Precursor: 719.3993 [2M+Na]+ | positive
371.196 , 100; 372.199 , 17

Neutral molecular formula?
C19H28N2O4
MS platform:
Bruker timsTOF Pro 2
CE:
40 eV
CCS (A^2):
257.6
